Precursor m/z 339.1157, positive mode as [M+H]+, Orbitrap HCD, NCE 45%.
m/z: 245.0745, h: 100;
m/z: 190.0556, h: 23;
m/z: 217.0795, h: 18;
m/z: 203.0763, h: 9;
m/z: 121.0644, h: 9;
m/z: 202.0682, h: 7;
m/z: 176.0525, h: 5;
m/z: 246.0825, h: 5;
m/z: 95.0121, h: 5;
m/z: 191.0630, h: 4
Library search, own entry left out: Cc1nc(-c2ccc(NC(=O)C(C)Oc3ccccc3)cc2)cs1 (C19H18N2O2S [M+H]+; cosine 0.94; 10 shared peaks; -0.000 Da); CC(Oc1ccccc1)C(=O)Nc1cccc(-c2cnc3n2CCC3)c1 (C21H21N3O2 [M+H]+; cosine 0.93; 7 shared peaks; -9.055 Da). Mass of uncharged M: 338.1089. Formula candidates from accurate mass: C11H14N8O5 (-0.9 ppm), C19H18N2O2S (-1.4 ppm), C21H19ClO2 (+3.2 ppm), C13H20ClF5O2 (+3.6 ppm), C12H20F5O3P (+4.1 ppm); 40 CHNOPSFCl formulas within 5 ppm. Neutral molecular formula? C19H18N2O2S. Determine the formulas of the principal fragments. 191.0630 C10H11N2S+; 190.0556 C10H10N2S+; 176.0525 C10H10NS+. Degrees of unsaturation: 12. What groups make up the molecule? amide, aniline nitrogen, benzene ring, furan. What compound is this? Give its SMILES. CCc1cccc(C)c1NC(=S)NC(=O)c1cc2ccccc2o1.
